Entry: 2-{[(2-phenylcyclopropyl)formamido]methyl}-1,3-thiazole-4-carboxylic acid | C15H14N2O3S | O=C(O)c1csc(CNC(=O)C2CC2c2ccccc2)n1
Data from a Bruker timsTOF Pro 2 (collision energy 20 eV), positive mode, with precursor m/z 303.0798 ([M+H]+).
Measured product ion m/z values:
above 30% of base peak: 145.065 | 5-30%: 117.069, 127.055, 141.997 | below 5%: 127.051, 159.024, 267.060
CCS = 173.6
